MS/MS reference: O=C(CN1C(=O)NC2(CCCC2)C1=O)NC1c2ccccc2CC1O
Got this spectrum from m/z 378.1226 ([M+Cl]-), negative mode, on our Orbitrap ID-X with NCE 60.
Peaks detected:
strong (over 30%): 67.0296 [C3H3N2-]; 153.0666 [C7H9N2O2-] | medium (5 to 30%): 41.9981 [CNO-]; 167.0823 [C8H11N2O2-]
